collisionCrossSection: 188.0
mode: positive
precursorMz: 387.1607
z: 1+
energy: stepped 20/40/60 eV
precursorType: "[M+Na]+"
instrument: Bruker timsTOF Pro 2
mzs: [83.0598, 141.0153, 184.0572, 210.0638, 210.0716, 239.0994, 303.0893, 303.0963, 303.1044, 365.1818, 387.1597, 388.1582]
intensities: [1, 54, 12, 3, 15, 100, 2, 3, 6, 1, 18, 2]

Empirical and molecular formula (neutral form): C18H22F2N4O2. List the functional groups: amide, tertiary amine, benzene ring, piperazine, aryl fluoride. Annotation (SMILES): CC(C)Cc1nc(CN2CCN(C(=O)c3cc(F)ccc3F)CC2)no1.
